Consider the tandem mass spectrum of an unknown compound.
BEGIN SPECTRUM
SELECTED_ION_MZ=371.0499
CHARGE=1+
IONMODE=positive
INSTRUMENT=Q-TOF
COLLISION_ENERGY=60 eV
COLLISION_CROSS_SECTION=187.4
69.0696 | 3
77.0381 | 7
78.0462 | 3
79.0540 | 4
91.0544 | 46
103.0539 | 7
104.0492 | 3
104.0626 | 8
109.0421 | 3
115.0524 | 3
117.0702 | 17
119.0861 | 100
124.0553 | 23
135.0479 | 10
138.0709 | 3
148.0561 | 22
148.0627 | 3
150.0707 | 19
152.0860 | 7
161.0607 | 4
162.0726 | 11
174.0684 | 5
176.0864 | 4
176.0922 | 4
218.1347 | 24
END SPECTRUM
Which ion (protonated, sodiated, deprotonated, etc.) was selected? [M+Na]+. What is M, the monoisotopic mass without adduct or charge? 348.0602. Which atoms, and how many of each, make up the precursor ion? C16H16N2NaO3S2+. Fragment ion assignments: 119.0861 C9H11+, 117.0702 C9H9+, 91.0544 C7H7+. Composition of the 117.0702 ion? C9H9+. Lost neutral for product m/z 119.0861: C7H5N2NaO3S2. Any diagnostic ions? 91.0544 = benzyl/tropylium, 77.0381 = phenyl. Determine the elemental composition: C16H16N2O3S2. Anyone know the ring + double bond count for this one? 10. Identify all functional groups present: sulfone, benzene ring, thiophene. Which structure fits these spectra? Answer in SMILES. Cc1cc(C)cc(CS(=O)(=O)Cc2noc(-c3ccsc3)n2)c1.
